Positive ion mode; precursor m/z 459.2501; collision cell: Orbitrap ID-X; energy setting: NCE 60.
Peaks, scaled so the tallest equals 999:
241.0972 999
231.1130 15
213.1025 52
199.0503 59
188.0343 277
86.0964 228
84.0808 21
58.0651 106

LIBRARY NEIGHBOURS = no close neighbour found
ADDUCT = [M+H]+
FORMULA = C26H30N6O2
PRECURSOR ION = C26H31N6O2+
SMILES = n1(CCCN(C)C)c(NC(=O)c2ccc3cc4n(c3c2)C(C)CCNC4=O)nc2ccccc21
